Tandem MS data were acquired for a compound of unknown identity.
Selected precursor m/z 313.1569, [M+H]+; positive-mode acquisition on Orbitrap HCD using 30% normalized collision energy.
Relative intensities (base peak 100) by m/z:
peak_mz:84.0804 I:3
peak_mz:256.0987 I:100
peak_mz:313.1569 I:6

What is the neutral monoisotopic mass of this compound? 312.1499
Molecular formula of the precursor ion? C16H18FN6+
Can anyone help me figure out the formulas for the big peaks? 256.0987 C13H11FN5+, 84.0804 C5H10N+
The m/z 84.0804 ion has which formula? C5H10N+
m/z 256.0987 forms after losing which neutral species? C3H7N
Molecular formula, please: C16H17FN6
Ring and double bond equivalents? 11
What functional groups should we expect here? tertiary amine, nitrile, benzene ring, piperazine, pyrimidine, aryl fluoride
What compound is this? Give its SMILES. CN1CCN(c2nc(N)c(C#N)c(-c3ccc(F)cc3)n2)CC1
